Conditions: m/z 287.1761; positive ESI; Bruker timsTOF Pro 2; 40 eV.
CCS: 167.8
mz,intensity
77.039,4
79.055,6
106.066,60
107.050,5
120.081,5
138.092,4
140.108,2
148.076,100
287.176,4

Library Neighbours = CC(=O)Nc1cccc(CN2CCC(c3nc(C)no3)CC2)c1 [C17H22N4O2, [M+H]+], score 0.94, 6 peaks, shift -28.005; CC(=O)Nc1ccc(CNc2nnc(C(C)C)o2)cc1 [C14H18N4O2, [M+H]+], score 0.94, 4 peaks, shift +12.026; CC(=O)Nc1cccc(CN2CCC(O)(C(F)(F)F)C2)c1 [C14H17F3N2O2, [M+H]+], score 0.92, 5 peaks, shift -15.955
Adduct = [M+H]+
Neutral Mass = 286.1681
Formula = C17H22N2O2
Fragments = 148.076 C9H10NO+, 120.081 C8H10N+, 107.050 C7H7O+, 106.066 C7H8N+, 79.055 C6H7+
Diagnostic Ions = 77.039 = phenyl
Groups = amide, tertiary amine, benzene ring, pyrrolidine
Smiles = CC(=O)Nc1cccc(CN2CC3C4CCC(O4)C3C2)c1
